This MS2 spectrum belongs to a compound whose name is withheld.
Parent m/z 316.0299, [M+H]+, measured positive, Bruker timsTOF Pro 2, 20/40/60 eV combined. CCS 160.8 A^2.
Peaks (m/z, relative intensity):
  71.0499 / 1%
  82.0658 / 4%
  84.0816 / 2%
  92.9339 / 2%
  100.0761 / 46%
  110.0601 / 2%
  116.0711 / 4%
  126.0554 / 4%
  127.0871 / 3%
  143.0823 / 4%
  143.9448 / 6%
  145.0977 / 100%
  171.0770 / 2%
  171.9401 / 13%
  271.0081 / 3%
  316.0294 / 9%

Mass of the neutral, [M+H]+ basis: 316.0299 - 1.0073 = 315.0226 Da
Allowing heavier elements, C11H14BrN3O3 fits at +2.4 ppm (RDBE 6).
Main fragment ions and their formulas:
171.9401 C5H3BrNO+, loss of C6H12N2O2
145.0977 C6H13N2O2+, loss of C5H2BrNO
143.9448 C4H3BrN+, loss of C7H12N2O3
126.0554 C6H8NO2+, loss of C5H7BrN2O
100.0761 C5H10NO+, loss of C6H5BrN2O2
Substructure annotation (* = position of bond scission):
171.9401 *C(=O)c1cc(Br)c[nH]1
145.0977 *N1CCCC(O)(C(N)=O)C1
143.9448 *c1cc(Br)c[nH]1
100.0761 *N1CCCC(*)(O)C1
The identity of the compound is c1(C(=O)N2CCCC(O)(C(N)=O)C2)cc(Br)c[nH]1, formula C11H14BrN3O3.
